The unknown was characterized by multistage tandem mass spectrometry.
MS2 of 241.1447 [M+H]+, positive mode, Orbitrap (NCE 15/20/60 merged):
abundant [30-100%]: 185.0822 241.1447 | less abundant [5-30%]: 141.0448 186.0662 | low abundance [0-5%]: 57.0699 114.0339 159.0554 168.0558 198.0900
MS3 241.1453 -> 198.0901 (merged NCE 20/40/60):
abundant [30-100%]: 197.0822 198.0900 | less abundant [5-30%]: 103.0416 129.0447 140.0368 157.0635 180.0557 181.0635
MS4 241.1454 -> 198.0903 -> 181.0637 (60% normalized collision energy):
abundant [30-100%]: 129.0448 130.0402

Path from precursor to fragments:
C14H17N4+ -(C3H7)-> C11H10N4+ -(H3N)-> C11H7N3+
1. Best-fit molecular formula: C14H16N4
2. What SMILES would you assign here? CC(C)Cn1cnc2c(N)nc3ccccc3c21
3. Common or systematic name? Imiquimod
